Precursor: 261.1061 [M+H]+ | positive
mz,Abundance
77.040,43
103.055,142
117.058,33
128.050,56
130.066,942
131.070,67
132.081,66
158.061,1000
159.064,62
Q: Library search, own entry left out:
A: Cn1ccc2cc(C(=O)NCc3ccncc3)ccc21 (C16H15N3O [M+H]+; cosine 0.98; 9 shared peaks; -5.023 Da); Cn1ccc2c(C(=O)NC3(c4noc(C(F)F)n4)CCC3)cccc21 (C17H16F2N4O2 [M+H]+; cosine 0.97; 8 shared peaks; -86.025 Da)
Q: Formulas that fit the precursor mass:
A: C14H16N2OS (+1.9 ppm), C12H21O2PS (-4.5 ppm), C16H17ClO (+7.8 ppm); 24 CHNOPSFCl formulas within 10 ppm
Q: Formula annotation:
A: C14H16N2OS
Q: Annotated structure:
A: Cc1cccn2cc(C(=O)NCC3CSC3)cc12
Q: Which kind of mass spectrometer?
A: Bruker timsTOF Pro 2
Q: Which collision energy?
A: 40 eV
Q: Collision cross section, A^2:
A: 162.0
